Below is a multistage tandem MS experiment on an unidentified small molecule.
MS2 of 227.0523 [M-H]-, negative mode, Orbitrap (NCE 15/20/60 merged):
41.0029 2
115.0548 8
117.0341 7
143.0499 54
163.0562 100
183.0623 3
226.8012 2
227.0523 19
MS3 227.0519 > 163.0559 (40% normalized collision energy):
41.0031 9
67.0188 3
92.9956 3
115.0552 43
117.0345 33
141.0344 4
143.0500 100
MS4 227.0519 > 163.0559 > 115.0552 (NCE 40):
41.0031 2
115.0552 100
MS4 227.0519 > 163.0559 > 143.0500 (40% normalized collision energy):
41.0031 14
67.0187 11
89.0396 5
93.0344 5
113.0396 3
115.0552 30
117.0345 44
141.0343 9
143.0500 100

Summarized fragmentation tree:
C11H9F2O3- -(CHFO2)-> C10H8FO- -(CHFO)-> C9H7-
C11H9F2O3- -(CHFO2)-> C10H8FO- -(FH)-> C10H7O-
Question: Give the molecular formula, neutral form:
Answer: C11H10F2O3
Question: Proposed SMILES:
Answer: O=C(O)C1Cc2ccccc2OC1C(F)F
